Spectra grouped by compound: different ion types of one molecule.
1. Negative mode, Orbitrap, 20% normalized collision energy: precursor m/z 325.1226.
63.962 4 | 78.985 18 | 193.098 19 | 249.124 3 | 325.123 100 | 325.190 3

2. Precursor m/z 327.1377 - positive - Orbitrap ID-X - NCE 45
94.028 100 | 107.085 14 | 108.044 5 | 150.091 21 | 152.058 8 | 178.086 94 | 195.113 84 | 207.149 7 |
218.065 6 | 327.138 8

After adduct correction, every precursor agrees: 326.1299 from 325.1226 as [M-H]-; 326.1304 from 327.1377 as [M+H]+.
Question: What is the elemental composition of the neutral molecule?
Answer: C15H22N2O4S
Question: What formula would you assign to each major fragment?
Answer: from the [M+H]+ precursor, 195.113 C10H15N2O2+, 178.086 C10H12NO2+, 152.058 C7H8N2O2+, 150.091 C9H12NO+, 94.028 C5H4NO+
Question: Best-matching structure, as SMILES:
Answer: CC(C)Cc1cc(C(=O)NC2(C)CCS(=O)(=O)C2)cc(=O)[nH]1
